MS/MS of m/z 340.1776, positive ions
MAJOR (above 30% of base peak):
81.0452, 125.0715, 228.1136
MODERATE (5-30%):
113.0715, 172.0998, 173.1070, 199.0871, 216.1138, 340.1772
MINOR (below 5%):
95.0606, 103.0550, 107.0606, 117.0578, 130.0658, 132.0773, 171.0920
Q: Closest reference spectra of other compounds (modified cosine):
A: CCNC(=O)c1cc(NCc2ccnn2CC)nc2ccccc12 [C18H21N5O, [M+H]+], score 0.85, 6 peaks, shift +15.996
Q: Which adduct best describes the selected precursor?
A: [M+H]+
Q: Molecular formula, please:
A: C18H21N5O2
Q: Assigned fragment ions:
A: 228.1136 C13H14N3O+, 199.0871 C12H11N2O+, 125.0715 C6H9N2O+, 113.0715 C5H9N2O+, 81.0452 C4H5N2+
Q: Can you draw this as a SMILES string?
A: Cc1cc(C)n(-c2ccc(C(=O)NCc3cnn(CCO)c3)cc2)n1
Q: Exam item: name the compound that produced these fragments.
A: 4-(3,5-dimethyl-1H-pyrazol-1-yl)-N-{[1-(2-hydroxyethyl)-1H-pyrazol-4-yl]methyl}benzamide
Q: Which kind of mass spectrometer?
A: Bruker timsTOF Pro 2
Q: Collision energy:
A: 20/40/60 eV combined
Q: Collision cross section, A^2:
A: 175.0
